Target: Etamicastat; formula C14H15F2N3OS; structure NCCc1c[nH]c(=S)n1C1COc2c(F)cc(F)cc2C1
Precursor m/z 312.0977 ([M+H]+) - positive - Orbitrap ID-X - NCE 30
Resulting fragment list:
strong (>30%): 283.072 [C13H13F2N2OS+] 115.032 [C4H7N2S+]
medium (5-30%): 169.046 [C9H7F2O+] 144.059 [C5H10N3S+] 127.032 [C5H7N2S+] 141.051 [C8H7F2+]
weak (<5%): 312.099 [C14H16F2N3OS+]
